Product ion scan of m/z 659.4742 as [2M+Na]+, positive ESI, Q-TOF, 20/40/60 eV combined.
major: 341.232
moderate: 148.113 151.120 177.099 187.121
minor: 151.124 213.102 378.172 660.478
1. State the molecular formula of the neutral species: C18H30N4O
2. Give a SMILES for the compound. C1C(NC(=O)NCc2ccc(C)cc2N(C)C)CCC1N(C)C
